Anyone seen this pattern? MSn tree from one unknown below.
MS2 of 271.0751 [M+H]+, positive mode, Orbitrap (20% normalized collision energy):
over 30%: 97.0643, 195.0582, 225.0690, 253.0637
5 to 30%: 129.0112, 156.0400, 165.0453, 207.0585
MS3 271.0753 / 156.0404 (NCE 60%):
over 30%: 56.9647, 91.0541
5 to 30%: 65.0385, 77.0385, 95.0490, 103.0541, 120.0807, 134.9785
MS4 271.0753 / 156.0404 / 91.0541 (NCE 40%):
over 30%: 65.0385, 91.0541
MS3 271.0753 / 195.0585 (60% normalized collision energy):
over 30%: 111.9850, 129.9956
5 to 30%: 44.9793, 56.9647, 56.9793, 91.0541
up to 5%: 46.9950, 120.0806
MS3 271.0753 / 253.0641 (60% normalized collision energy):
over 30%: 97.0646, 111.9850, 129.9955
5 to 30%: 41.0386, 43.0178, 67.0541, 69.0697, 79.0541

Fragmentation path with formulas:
C11H15N2O4S+, minus C2H4O3 gives C9H11N2OS+
C11H15N2O4S+, minus H2O gives C11H13N2O3S+
Question: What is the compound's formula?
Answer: C11H14N2O4S
Question: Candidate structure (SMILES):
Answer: O=C(NCC1(C(=O)O)CCOCC1)c1cscn1
Question: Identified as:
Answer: 4-{[(1,3-thiazol-4-yl)formamido]methyl}oxane-4-carboxylic acid
